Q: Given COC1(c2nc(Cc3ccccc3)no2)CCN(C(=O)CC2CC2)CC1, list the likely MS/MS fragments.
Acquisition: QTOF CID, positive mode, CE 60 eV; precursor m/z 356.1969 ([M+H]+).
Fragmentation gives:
{80.051 8 [C5H6N+] / 82.066 11 [C5H8N+] / 83.050 8 [C5H7O+] / 85.066 4 [C5H9O+] / 91.055 100 [C7H7+] / 94.066 4 [C6H8N+] / 110.061 8 [C6H8NO+] / 116.050 4 / 117.058 19 / 167.073 4 / 168.082 7 / 195.092 4 [C13H11N2+]}
